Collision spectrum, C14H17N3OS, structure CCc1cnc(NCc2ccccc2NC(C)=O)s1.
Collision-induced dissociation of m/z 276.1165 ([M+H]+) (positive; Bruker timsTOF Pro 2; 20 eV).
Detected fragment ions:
m/z | 148.076 | 258.106 | 129.049 | 106.066 | 276.117 | 171.059 | 130.066
Intensity | 100 | 78 | 47 | 35 | 29 | 9 | 2
ion | C9H10NO+ | C14H16N3S+ | C5H9N2S+ | C7H8N+ | C14H18N3OS+ | - | C9H8N+
